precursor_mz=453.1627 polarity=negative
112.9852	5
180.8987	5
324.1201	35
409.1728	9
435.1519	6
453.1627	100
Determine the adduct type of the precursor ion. [M-H]-. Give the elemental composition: C20H22N8O5. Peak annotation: 435.1519 C20H19N8O4-, 409.1728 C19H21N8O3-. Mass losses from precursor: H2O (water) to 435.1519; CO2 (carbon dioxide) to 409.1728. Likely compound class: Amino acids, peptides, and analogues. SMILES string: CN(Cc1cnc2nc(N)nc(N)c2n1)c1ccc(C(=O)NC(CCC(=O)O)C(=O)O)cc1. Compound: methotrexate. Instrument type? Orbitrap ID-X. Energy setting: NCE 20%.
